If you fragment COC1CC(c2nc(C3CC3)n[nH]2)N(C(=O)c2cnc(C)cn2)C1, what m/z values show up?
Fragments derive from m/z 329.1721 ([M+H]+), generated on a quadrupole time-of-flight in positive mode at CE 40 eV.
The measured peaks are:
93.0449 84 C5H5N2+
121.0396 32 C6H5N2O+
133.0758 6 C8H9N2+
160.0872 65 C9H10N3+
176.0822 100 C9H10N3O+
194.0932 11 C9H12N3O2+
CCS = 181.6
